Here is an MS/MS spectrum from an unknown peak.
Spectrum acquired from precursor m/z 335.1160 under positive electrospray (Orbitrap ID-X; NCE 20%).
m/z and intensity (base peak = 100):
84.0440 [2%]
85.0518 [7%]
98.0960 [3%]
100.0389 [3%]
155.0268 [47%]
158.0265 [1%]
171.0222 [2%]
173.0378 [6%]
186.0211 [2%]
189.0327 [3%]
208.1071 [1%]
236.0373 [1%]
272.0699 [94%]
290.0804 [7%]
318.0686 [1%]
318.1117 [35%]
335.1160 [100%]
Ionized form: [M+Na]+
Determine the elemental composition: C18H17FN2O2
Propose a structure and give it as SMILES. CC(=O)Nc1cccc(NC(=O)C2(c3ccc(F)cc3)CC2)c1
